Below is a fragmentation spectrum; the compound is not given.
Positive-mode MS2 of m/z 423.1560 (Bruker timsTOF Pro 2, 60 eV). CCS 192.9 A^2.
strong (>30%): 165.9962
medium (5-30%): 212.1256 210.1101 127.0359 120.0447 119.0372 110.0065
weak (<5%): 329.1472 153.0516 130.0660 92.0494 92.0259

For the [M+H]+ case the neutral comes to 423.1560 - 1.0073 = 422.1487 Da.
Of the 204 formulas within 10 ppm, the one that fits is C21H24F2N2O3S (+2.7 ppm, RDBE 10).
Major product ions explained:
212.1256 C12H16F2N+, loss of C9H9NO3S
210.1101 C12H14F2N+, loss of C9H11NO3S
165.9962 C7H4NO2S+, loss of C14H21F2NO
127.0359 C7H5F2+, loss of C14H20N2O3S
120.0447 C7H6NO+, loss of C14H19F2NO2S
92.0259 C6H4O+, loss of C15H21F2N2O2S
Assigned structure CCS(=O)(=O)Nc1ccccc1C(=O)N1CCC(Cc2ccc(F)c(F)c2)CC1; molecular formula C21H24F2N2O3S.
